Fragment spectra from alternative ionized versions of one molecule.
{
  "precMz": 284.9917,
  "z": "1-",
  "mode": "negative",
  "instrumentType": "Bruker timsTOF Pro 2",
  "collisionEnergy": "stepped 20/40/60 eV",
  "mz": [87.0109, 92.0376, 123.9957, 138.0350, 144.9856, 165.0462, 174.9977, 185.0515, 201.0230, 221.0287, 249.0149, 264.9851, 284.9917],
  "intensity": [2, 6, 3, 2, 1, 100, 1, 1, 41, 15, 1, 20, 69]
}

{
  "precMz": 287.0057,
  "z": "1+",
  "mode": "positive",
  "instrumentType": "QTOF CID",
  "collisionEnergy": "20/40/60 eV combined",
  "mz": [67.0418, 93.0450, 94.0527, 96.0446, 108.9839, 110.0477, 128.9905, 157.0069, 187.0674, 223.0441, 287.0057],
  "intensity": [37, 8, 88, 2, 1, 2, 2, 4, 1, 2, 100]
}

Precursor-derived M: 285.9990 from 284.9917 as [M-H]-, 285.9984 from 287.0057 as [M+H]+.
Question: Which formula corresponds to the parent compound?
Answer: C11H8ClFN2O2S
Question: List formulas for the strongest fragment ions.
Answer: from the [M-H]- precursor, 264.9851 C11H6ClN2O2S-, 92.0376 C5H4N2-
Question: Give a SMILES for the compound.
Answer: c1cnccc1NS(=O)(=O)c1c(F)cccc1Cl
Question: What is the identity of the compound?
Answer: 2-chloro-6-fluoro-N-(pyridin-4-yl)benzene-1-sulfonamide
